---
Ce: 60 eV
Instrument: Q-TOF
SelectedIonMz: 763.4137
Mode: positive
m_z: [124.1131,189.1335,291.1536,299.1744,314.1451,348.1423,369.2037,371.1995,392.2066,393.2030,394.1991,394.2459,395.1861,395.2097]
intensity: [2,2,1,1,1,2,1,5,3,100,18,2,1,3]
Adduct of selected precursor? [2M+Na]+
What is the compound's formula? C19H26N6O2
SMILES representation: Cc1nc(C(=O)N2CCc3nocc3C2)nc(N2CCC(N(C)C)C2)c1C
